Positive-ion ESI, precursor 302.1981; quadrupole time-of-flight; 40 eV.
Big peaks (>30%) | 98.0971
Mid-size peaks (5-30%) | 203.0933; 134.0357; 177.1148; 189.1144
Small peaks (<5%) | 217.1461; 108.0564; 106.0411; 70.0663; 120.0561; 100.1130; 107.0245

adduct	[M+H]+
formula	C16H23N5O
smiles	CCN(CC(=O)Nc1ccc2nnc(C(C)C)n2c1)C1CC1
